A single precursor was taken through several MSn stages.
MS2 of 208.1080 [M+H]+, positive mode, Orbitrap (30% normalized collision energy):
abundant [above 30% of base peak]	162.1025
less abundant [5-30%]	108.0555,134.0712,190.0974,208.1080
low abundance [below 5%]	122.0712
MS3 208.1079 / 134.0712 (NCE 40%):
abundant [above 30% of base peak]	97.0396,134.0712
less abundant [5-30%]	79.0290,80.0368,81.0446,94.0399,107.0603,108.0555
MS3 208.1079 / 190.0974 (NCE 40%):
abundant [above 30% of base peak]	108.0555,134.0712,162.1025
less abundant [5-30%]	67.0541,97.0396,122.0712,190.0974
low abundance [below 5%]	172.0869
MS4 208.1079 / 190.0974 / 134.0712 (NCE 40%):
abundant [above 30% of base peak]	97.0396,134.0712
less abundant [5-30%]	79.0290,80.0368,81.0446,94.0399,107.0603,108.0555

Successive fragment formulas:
C10H14N3O2+, minus C3H6O2 gives C7H8N3+
C10H14N3O2+, minus H2O gives C10H12N3O+, minus C3H4O gives C7H8N3+
Which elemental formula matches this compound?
C10H13N3O2
Proposed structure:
O=C(O)C1CCCN(c2ncccn2)C1
